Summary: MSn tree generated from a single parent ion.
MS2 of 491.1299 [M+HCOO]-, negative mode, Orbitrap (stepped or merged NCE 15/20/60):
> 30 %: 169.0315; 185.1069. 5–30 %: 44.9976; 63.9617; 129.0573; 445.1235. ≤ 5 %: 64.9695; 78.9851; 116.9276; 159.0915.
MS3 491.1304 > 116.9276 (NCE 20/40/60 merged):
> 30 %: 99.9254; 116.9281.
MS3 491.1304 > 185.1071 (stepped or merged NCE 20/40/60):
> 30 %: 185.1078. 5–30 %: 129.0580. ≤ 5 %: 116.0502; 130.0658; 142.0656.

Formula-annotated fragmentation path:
C23H27N2O6S2- -(C11H14O6S2)-> C12H13N2-
{"formula": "C22H26N2O4S2", "smiles": "CCc1ccc(S(=O)(=O)C2CS(=O)(=O)CC2NCCc2c[nH]c3ccccc23)cc1"}
